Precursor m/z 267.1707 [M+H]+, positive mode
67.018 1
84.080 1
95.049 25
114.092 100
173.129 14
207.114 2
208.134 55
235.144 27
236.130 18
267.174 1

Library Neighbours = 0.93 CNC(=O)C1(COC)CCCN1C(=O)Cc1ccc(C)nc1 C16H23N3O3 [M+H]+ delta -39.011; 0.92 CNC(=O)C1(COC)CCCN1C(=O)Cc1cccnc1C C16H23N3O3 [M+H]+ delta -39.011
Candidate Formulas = C14H22N2O3 (+1.4 ppm), C11H23FN2O4 (-2.9 ppm), C13H27ClO3 (-5.4 ppm), C12H19FN6 (-7.9 ppm), C14H22F4 (-8.8 ppm); 12 CHNOPSFCl formulas within 10 ppm
Formula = C14H22N2O3
Neutral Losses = CH5N (methylamine) to 236.130, CH4O (methanol) to 235.144
Smiles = CNC(=O)C1(COC)CCCN1C(=O)C=C1CCC1
Instrument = Bruker timsTOF Pro 2
Collision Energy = 20 eV
Ccs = 161.4
